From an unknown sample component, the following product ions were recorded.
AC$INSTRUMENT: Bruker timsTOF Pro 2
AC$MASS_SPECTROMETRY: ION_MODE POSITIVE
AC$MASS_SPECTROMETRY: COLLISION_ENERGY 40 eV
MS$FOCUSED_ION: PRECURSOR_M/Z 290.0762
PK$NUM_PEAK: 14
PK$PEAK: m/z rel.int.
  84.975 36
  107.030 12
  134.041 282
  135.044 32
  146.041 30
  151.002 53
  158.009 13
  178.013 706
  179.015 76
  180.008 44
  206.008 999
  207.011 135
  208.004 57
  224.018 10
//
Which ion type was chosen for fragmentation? [M+H]+. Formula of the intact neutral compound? C14H12FN3OS. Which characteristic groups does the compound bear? amide, nitrile, benzene ring, thiazole, aryl fluoride. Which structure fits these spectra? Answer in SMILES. CN(CCC#N)C(=O)c1csc(-c2ccccc2F)n1.
